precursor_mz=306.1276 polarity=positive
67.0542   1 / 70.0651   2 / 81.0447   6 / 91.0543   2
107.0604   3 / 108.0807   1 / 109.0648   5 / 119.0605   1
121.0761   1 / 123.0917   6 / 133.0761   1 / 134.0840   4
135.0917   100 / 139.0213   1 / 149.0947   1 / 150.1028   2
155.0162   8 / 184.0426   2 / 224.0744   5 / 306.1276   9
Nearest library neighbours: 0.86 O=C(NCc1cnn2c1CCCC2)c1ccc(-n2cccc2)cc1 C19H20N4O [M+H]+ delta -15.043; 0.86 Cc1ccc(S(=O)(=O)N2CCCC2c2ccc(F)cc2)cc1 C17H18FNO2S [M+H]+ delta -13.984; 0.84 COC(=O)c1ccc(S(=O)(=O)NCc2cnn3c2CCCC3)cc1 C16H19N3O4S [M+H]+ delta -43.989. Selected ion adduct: [M+H]+. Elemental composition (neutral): C15H19N3O2S. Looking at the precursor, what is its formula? C15H20N3O2S+. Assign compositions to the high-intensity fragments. 155.0162 C7H7O2S+; 135.0917 C8H11N2+; 81.0447 C4H5N2+. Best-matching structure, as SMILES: Cc1cccc(S(=O)(=O)N2CCCCC2c2ccn[nH]2)c1. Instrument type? Orbitrap ID-X. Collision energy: 30% (normalized).
